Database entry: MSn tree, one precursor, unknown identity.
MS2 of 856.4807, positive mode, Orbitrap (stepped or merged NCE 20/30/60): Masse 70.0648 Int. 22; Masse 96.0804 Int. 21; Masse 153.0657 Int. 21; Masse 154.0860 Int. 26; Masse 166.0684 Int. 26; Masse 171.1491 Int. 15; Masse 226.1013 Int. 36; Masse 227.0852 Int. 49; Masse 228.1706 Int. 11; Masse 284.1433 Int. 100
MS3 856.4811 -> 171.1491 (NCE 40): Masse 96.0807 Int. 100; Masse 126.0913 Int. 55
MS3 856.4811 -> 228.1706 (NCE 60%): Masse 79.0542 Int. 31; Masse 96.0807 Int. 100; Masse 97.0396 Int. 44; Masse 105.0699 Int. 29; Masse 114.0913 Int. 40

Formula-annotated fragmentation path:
C36H66N13O9S+ -(C27H47N11O8S)-> C9H19N2O+
C36H66N13O9S+ -(C25H44N10O7S)-> C11H22N3O2+
Question: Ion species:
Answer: [M+H]+
Question: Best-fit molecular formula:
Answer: C36H65N13O9S
Question: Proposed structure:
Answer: [N-]=[N+]=NCC(=O)NC(CCCN=C(N)N)C(=O)NCC(=O)NCCCCCC(=O)NCCCOCCOCCOCCCNC(=O)CCCCC1SCC2NC(=O)NC21
